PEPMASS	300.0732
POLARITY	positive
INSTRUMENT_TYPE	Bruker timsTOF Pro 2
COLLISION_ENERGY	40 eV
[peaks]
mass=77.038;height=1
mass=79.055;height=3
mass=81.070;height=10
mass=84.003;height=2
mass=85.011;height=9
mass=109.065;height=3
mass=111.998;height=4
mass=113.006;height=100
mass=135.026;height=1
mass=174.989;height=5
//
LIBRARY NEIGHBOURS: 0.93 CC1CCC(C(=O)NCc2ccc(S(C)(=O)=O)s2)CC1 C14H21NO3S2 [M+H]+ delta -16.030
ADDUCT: [M+H]+
FORMULA: C13H17NO3S2
FRAGMENTS: 174.989 C6H7O2S2+, 85.011 C4H5S+, 81.070 C6H9+, 79.055 C6H7+
RDBE: 6
SMILES: CS(=O)(=O)c1ccc(CNC(=O)C2CC2C2CC2)s1
NAME: (1R,2S)-N-[(5-methanesulfonylthiophen-2-yl)methyl]-[1,1'-bi(cyclopropane)]-2-carboxamide
